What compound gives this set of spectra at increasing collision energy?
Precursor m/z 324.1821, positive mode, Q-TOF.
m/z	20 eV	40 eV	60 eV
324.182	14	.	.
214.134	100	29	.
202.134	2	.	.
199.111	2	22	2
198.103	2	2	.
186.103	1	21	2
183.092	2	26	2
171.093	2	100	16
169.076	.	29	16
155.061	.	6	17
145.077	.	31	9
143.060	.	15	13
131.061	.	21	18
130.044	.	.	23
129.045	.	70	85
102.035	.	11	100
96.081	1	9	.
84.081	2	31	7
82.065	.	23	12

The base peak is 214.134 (C13H16N3+) when the collision energy is low and 102.035 (C7H4N+) when it is high.
What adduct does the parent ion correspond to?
[M+H]+
Identify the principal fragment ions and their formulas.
214.134 C13H16N3+, 186.103 C11H12N3+, 183.092 C12H11N2+, 171.093 C11H11N2+, 169.076 C11H9N2+, 155.061 C10H7N2+, 145.077 C9H9N2+, 143.060 C9H7N2+
State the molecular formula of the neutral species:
C18H21N5O
Canonical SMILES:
N#Cc1ccc(N2CCCN(Cc3noc(C4CC4)n3)CC2)cc1
State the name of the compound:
4-{4-[(5-cyclopropyl-1,2,4-oxadiazol-3-yl)methyl]-1,4-diazepan-1-yl}benzonitrile
